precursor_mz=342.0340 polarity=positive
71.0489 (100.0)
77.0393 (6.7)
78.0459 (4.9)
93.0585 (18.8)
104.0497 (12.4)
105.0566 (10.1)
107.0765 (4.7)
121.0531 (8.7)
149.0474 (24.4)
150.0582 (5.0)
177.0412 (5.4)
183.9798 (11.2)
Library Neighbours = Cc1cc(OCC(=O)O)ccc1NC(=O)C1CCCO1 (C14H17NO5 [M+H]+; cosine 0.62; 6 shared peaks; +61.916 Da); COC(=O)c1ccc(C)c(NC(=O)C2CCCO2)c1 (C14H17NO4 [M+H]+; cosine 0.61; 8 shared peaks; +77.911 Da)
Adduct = [M+H]+
Neutral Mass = 341.0263
Formula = C14H16BrNO4
Fragments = 149.0474 C8H7NO2+, 121.0531 C7H7NO+, 104.0497 C7H6N+, 93.0585 C6H7N+, 78.0459 C6H6+, 77.0393 C6H5+, 71.0489 C4H7O+
Groups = carboxylic acid; amide; benzene ring; aryl bromide
Smiles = Cc1c(NC(=O)CC2CCCO2)cc(Br)cc1C(=O)O
Name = 5-bromo-2-methyl-3-[2-(oxolan-2-yl)acetamido]benzoic acid
Instrument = Bruker timsTOF Pro 2
Collision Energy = 60 eV
Ccs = 173.7
